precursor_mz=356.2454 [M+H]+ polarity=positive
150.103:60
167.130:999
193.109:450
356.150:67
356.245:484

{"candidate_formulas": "C17H30FN5O2 (-0.6 ppm), C20H29N5O (+2.6 ppm), C15H35FN3O3P (-5.3 ppm), C16H35ClFN3O2 (-5.8 ppm), C15H29F4N5 (+6.2 ppm); 17 CHNOPSFCl formulas within 10 ppm", "formula": "C20H29N5O", "fragments": "193.109 C9H13N4O+, 167.130 C8H15N4+, 150.103 C8H12N3+", "groups": "urea; benzene ring", "smiles": "CC(C)c1ccc(CCNC(=O)NCc2nnc3n2CCCCC3)cc1", "instrument": "Bruker timsTOF Pro 2", "collision_energy": "20 eV", "ccs": "186.7"}
